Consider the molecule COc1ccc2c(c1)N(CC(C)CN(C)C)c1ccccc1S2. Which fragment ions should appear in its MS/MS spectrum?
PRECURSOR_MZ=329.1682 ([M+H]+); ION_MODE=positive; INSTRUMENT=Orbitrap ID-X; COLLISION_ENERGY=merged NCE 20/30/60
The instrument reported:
> 30 % | 58.065 100.112 329.168
5–30 % | 210.091 242.063
≤ 5 % | 42.034 199.045 227.040 284.110
